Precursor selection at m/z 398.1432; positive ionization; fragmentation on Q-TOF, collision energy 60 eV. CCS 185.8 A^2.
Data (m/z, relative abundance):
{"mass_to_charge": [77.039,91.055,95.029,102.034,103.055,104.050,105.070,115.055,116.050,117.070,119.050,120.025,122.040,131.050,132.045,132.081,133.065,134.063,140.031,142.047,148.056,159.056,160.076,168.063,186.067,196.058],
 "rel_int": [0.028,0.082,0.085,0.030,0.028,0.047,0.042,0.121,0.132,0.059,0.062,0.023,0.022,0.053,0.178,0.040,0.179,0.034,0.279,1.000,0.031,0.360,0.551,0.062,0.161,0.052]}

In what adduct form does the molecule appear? [M+H]+. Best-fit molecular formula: C20H17F2N5O2. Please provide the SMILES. O=C(NC1CCN(c2c(F)cccc2F)C1=O)c1ccccc1Cn1cncn1.
